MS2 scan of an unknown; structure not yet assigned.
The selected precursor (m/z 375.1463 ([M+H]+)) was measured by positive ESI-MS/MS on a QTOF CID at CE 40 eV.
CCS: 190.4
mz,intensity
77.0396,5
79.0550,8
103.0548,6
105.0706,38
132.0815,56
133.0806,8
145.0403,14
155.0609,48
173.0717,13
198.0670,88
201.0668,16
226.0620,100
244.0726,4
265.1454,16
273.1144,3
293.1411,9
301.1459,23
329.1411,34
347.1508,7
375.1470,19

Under [M+H]+, neutral M equals 375.1463 - 1.0073 = 374.1390 Da.
104 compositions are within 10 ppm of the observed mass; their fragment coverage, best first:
C21H18N4O3 +3.0 ppm, 97%
C18H19FN4O4 0.0 ppm, 91%
C14H18N10OS +1.2 ppm, 79%
C11H19FN10O2S -1.9 ppm, 70%
Fragment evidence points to C21H18N4O3; deviation +3.0 ppm, 15 rings plus double bonds.
Going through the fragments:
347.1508 C20H19N4O2+, loss of carbon monoxide (CO)
329.1411 C20H17N4O+, loss of formic acid (or H2O + CO) (CH2O2)
301.1459 C19H17N4+, loss of C2H2O3
273.1144 C17H13N4+, loss of C4H6O3
105.0706 C8H9+, loss of C13H10N4O3
103.0548 C8H7+, loss of C13H12N4O3
79.0550 C6H7+, loss of C15H12N4O3
77.0396 C6H5+, loss of C15H14N4O3; phenyl
Confirmed: CCc1ccc(-c2nn3c(CCC(=O)O)nc4ccccc4c3nc2=O)cc1 (C21H18N4O3).
